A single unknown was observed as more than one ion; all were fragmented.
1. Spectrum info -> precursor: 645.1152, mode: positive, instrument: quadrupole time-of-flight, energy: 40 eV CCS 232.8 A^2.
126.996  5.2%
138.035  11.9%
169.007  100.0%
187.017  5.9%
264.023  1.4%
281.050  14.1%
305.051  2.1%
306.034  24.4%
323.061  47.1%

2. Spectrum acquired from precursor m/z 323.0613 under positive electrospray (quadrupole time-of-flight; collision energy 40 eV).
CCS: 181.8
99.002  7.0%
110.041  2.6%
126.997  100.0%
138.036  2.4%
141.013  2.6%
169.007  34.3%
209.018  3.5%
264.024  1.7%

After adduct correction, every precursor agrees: 322.0540 from 645.1152 as [2M+H]+, 322.0540 from 323.0613 as [M+H]+.
{"formula": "C13H11FN4O3S", "fragments": "from the [M+H]+ precursor, 99.002 C3H3N2S+", "smiles": "c1(NC(C)=O)nc(C(=O)Nc2ccc(F)c(C(N)=O)c2)cs1"}
